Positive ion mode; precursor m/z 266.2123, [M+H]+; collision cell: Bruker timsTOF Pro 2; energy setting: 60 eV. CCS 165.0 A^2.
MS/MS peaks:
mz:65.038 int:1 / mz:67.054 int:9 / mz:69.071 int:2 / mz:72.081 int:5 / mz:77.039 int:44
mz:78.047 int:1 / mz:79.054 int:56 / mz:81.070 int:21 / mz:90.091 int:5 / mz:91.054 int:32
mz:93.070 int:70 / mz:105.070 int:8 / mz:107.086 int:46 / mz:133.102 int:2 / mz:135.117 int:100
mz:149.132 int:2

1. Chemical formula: C16H27NO2
2. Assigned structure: CCN(CCO)C(=O)CC12CC3CC(CC(C3)C1)C2
